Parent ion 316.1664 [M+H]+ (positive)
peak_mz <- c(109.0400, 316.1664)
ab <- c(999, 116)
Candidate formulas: C9H23ClFN7O2 (+1.7 ppm), C17H21N3O3 (+2.6 ppm), C16H26ClNO3 (-3.2 ppm), C12H27FNO5P (-6.2 ppm); 33 CHNOPSFCl formulas within 10 ppm. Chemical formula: C17H21N3O3. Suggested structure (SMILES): COc1cc2c(cc1OC)CCN(C(=O)c1cnn(C)c1)CC2. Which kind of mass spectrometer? Bruker timsTOF Pro 2. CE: 20/40/60 eV combined. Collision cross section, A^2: 173.4.
